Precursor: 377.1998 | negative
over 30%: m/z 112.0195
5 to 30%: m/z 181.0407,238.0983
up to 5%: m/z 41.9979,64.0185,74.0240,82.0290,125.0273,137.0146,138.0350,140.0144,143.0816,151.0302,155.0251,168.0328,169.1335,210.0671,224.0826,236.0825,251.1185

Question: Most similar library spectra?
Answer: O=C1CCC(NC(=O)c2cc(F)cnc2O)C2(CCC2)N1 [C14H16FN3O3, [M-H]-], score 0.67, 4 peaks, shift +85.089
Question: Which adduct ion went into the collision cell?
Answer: [M-H]-
Question: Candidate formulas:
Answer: C19H27FN4O3 (+0.9 ppm), C14H30F4N4OS (-1.5 ppm), C18H32ClFN2O3 (-3.9 ppm), C19H30N4O2S (-4.9 ppm); 25 CHNOPSFCl formulas within 5 ppm
Question: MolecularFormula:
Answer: C19H27FN4O3
Question: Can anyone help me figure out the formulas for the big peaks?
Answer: 41.9979 CNO-
Question: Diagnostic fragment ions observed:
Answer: 41.9979 = cyanate
Question: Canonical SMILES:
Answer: CC1CCC(NC(=O)CN2CCN(C(=O)c3cc(F)c[nH]c3=O)CC2)CC1
Question: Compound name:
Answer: 2-[4-(5-fluoro-2-hydroxypyridine-3-carbonyl)piperazin-1-yl]-N-(4-methylcyclohexyl)acetamide
Question: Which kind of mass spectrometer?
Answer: Orbitrap ID-X
Question: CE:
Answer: 60% (normalized)
